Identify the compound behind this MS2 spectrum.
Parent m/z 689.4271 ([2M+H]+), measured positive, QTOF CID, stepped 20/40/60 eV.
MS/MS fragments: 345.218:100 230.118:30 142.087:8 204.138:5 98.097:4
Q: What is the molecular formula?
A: C20H28N2O3
Q: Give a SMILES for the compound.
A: CCCn1c(C)c(C(=O)N2CCC(C)C(O)C2)c2cc(OC)ccc21
Q: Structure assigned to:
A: 1-(5-methoxy-2-methyl-1-propyl-1H-indole-3-carbonyl)-4-methylpiperidin-3-ol
